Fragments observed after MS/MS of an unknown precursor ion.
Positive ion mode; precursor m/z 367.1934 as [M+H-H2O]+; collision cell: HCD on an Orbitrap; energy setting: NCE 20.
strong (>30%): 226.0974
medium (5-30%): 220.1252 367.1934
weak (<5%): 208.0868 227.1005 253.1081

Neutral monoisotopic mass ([M+H-H2O]+): 367.1934 + 17.0033 = 384.1967 Da
Elemental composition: C19H25BN4O4, -0.5 ppm, RDBE 10.
MS2 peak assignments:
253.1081 C14H13N4O+, loss of C5H11BO2
226.0974 C13H12N3O+, loss of C6H12BNO2
208.0868 C13H10N3+, loss of C6H14BNO3
Bond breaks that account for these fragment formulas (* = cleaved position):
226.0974 *C(Cc1ccccc1)NC(=O)c1cnccn1
Into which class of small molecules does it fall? Carboxylic acids and derivatives / Amino acids, peptides, and analogues
Identified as Bortezomib (C19H25BN4O4); SMILES: CC(C)CC(NC(=O)C(Cc1ccccc1)NC(=O)c1cnccn1)B(O)O
